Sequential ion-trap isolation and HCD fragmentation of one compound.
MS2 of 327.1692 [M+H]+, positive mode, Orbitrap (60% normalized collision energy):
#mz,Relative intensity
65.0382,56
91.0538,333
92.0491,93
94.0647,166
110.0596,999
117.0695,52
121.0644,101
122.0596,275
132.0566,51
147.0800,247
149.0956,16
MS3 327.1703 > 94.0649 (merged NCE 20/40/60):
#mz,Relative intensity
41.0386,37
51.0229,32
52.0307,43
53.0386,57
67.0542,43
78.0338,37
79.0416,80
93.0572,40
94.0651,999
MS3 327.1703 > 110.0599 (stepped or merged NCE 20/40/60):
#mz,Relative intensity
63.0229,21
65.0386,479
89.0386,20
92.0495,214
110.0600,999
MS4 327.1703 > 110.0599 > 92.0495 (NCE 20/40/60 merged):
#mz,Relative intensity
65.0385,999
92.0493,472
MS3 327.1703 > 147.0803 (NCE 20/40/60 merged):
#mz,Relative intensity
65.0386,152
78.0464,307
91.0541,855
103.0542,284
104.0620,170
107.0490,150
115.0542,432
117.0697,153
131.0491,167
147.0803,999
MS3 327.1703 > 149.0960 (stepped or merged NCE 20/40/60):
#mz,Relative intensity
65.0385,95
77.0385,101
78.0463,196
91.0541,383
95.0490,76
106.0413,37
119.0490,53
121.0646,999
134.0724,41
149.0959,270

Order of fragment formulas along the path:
C19H23N2O3+ -(C13H15NO3)-> C6H8N+
C19H23N2O3+ -(C13H15NO2)-> C6H8NO+ -(H2O)-> C6H6N+
C19H23N2O3+ -(C9H12N2O2)-> C10H11O+
C19H23N2O3+ -(C9H10N2O2)-> C10H13O+
Formula: C19H22N2O3
Smiles: COc1ccc(C2(C(=O)N(C)Cc3cccnc3OC)CC2)cc1
Name: 1-(4-METHOXYPHENYL)-N-[(2-METHOXYPYRIDIN-3-YL)METHYL]-N-METHYLCYCLOPROPANE-1-CARBOXAMIDE
